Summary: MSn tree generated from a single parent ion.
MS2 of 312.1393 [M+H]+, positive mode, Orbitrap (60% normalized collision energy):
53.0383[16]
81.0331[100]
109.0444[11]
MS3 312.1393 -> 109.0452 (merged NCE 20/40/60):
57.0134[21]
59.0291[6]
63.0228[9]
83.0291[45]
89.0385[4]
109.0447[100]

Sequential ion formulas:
C19H19FNO2+ -(C12H13NO2)-> C7H6F+
Neutral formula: C19H18FNO2. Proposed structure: c1cccc(F)c1COc1cccc(CNCc2ccco2)c1.
